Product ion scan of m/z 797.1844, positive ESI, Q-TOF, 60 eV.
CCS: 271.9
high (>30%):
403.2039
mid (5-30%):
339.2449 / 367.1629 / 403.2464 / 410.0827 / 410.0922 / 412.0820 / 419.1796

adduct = [2M+Na]+
neutral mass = 387.0961
formula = C17H17ClF3N3O2
